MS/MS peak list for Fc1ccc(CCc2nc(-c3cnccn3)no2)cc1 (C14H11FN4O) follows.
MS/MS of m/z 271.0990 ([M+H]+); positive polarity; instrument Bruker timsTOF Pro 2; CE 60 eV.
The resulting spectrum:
{"x": [77.039, 79.029, 83.029, 89.039, 103.054, 106.040, 109.045, 122.035, 123.061],
 "rel": [175, 21, 307, 33, 182, 34, 1000, 25, 23],
 "label": ["C6H5+", "C4H3N2+", "", "", "C8H7+", "", "C7H6F+", "", "C8H8F+"]}
